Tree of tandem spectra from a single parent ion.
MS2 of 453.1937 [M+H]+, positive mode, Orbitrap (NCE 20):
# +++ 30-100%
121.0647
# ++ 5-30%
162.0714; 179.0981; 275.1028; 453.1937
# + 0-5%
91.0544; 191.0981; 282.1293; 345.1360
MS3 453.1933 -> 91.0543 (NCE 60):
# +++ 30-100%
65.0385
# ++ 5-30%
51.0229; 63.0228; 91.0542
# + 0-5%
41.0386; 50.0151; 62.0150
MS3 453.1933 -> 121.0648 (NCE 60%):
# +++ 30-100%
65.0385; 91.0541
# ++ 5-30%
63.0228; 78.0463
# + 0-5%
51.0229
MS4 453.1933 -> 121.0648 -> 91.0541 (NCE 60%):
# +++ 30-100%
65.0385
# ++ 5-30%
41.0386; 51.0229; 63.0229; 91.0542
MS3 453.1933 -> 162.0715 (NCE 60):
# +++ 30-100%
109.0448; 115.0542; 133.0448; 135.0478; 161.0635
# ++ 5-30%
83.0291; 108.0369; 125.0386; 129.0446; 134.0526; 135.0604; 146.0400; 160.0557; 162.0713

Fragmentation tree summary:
C24H26FN4O4+ -(C17H19FN4O4)-> C7H7+
C24H26FN4O4+ -(C16H17FN4O3)-> C8H9O+ -(CH2O)-> C7H7+
C24H26FN4O4+ -(C14H17N3O4)-> C10H9FN+
{"formula": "C24H25FN4O4", "smiles": "COc1ccccc1CN1C(=O)NC(CCC(=O)NCCc2c[nH]c3ccc(F)cc23)C1=O"}
